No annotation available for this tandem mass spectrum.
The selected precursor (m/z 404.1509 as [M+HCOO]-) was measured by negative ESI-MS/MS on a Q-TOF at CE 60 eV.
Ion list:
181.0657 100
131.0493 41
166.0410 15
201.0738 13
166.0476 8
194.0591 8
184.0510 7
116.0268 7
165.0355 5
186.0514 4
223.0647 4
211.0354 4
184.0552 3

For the [M+HCOO]- case the neutral comes to 404.1509 - 44.9982 = 359.1527 Da.
Against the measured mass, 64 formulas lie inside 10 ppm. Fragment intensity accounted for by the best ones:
C16H21N7OS -0.4 ppm, 100%
C20H22FNO4 -1.6 ppm, 98%
C21H23F2NS +2.1 ppm, 100%
C18H22ClN5O +3.9 ppm, 98%
C17H22N5O2P +4.4 ppm, 100%
Peak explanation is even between C20H22FNO4 and C16H21N7OS. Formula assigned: C20H22FNO4 (-1.6 ppm, RDBE 10).
Major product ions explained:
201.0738 C13H10FO-, loss of C8H13NO5
194.0591 C13H8NO-, loss of C8H15FO5
181.0657 C13H9O-, loss of C8H14FNO5
166.0410 C12H6O-, loss of C9H17FNO5
165.0355 C9H6FO2-, loss of C12H17NO4
Record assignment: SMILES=c1cc(-c2ccc(C(=O)NCC3(O)CCOCC3)c(F)c2)ccc1OC; formula=C20H22FNO4
